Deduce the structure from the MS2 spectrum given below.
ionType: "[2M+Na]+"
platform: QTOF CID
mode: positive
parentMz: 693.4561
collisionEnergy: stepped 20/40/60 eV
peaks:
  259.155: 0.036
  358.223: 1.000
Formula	C17H29N5O2
Smiles	CC(C)CNC(=O)N1CCCC(C(=O)N(C)CCn2cccn2)C1
